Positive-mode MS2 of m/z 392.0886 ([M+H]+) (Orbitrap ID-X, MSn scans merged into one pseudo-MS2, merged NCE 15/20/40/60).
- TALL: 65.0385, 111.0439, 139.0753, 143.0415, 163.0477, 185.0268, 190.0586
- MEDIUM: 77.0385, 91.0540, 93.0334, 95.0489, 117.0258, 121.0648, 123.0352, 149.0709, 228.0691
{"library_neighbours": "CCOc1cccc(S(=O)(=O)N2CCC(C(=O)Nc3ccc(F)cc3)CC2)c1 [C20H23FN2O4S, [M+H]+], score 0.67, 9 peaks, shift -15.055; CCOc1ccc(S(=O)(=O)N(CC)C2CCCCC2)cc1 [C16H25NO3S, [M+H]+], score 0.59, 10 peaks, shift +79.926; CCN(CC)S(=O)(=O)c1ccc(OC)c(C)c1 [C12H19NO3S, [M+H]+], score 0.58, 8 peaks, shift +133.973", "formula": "C15H16F3N3O4S", "fragments": "185.0268 C8H9O3S+, 163.0477 C6H6F3N2+, 143.0415 C6H5F2N2+", "rdbe": "8", "smiles": "CCOc1cccc(S(=O)(=O)NC(=O)C(C)n2ccc(C(F)(F)F)n2)c1"}
